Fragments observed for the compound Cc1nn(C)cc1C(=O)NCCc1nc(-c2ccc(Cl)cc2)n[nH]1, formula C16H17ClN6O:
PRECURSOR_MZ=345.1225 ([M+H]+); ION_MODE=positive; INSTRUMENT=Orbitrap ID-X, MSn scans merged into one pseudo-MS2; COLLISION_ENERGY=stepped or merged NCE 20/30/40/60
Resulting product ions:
major (over 30%): 123.055 [C6H7N2O+]
moderate (5 to 30%): 345.122 [C16H18ClN6O+], 206.048 [C10H9ClN3+], 54.034 [C3H4N+]
minor (up to 5%): 82.029, 67.054, 65.038, 52.031, 42.034 [C2H4N+]
